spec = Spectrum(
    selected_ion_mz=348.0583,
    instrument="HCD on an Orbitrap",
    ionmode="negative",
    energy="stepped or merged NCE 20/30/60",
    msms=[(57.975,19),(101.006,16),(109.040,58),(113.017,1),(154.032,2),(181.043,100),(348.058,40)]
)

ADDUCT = [M-H]-
NEUTRAL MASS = 349.0652
FRAGMENTS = 181.043 C8H9N2OS-
FORMULA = C16H16ClN3O2S
RDBE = 10
GROUPS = amide; benzene ring; thiazole; aryl chloride
NAME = N-[4-({[(4-chlorophenyl)methyl]carbamoyl}methyl)-1,3-thiazol-2-yl]cyclopropanecarboxamide
SMILES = O=C(Cc1csc(NC(=O)C2CC2)n1)NCc1ccc(Cl)cc1
